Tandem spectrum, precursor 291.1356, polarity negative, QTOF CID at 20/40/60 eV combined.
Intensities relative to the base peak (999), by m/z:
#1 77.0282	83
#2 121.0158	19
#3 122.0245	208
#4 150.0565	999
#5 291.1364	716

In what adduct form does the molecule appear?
[M-H]-
What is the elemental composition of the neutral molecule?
C15H20N2O4
Precursor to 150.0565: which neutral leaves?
C7H11NO2
Molecular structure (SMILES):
CCOC(=O)c1ccc(C(=O)NCC2CCCOC2)nc1
Known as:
ethyl 6-{[(oxan-3-yl)methyl]carbamoyl}pyridine-3-carboxylate
